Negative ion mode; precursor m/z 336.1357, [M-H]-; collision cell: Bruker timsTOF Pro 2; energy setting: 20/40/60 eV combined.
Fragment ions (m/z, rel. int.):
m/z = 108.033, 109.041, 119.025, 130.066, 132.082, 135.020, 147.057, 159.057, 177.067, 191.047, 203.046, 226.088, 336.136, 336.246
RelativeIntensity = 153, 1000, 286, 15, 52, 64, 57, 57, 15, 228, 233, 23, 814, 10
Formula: C19H19N3O3
Smiles: O=C(Nc1cnccc1O)C1CC(=O)N(c2ccc3c(c2)CCC3)C1
Name: 1-(2,3-dihydro-1H-inden-5-yl)-N-(4-hydroxypyridin-3-yl)-5-oxopyrrolidine-3-carboxamide
